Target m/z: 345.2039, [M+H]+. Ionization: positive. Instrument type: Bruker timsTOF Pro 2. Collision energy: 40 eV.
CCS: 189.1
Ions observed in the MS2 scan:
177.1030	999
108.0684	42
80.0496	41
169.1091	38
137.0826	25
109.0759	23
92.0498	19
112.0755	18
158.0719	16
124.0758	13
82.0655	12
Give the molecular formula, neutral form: C17H24N6O2
Suggested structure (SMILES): COC1CN(C(=O)c2cc(C3CCCCC3)n[nH]2)CC1c1c[nH]nn1
